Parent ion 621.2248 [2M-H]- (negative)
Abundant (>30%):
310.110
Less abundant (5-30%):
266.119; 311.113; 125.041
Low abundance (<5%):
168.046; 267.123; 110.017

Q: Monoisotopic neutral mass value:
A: 311.1169
Q: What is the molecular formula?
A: C15H18FNO5
Q: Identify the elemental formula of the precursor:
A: C30H35F2N2O10-
Q: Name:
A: 2-[(4-fluoro-3-methoxyphenyl)formamido]-2-(oxan-4-yl)acetic acid
Q: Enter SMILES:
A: COc1cc(C(=O)NC(C(=O)O)C2CCOCC2)ccc1F
Q: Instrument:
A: Bruker timsTOF Pro 2
Q: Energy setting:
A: 20/40/60 eV combined
Q: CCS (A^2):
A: 241.4
